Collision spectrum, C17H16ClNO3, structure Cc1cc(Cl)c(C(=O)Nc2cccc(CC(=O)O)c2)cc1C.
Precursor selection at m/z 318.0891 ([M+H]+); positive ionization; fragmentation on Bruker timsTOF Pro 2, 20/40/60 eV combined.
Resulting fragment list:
77.0399 8 C6H5+
103.0551 14 C8H7+
104.0504 4 C7H6N+
104.0625 6 C8H8+
132.0457 43 C8H6NO+
139.0320 18 C8H8Cl+
167.0271 51 C9H8ClO+
208.1132 3 C15H14N+
222.0921 3 C15H12NO+
236.1079 48 C16H14NO+
272.0844 100 C16H15ClNO+
318.0903 13 C17H17ClNO3+
